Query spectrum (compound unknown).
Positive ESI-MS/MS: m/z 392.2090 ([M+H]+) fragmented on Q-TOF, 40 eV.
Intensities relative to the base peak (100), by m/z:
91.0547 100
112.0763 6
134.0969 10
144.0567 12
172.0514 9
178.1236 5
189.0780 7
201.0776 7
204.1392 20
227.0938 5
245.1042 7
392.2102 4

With [M+H]+ as the ion type, we get M = 392.2090 - 1.0073 = 391.2017.
Taking C22H25N5O2 from the 63 candidates at 10 ppm (+2.3 ppm error, RDBE 13).
Fragment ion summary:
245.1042 C12H13N4O2+, loss of C10H13N
204.1392 C13H18NO+, loss of C9H8N4O
189.0780 C9H9N4O+, loss of C13H17NO
172.0514 C9H6N3O+, loss of C13H20N2O
144.0567 C8H6N3+, loss of C14H20N2O2
134.0969 C9H12N+, loss of C13H14N4O2
91.0547 C7H7+, loss of C15H19N5O2; benzyl/tropylium
Fragment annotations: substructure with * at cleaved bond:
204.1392 *CC1CN(Cc2ccccc2)CCCO1
189.0780 *NC(=O)c1cc(-n2cccn2)ccn1
172.0514 *C(=O)c1cc(-n2cccn2)ccn1
144.0567 *c1cc(-n2cccn2)ccn1
So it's O=C(NCC1CN(Cc2ccccc2)CCCO1)c1cc(-n2cccn2)ccn1, which fits C22H25N5O2.
Stereochemistry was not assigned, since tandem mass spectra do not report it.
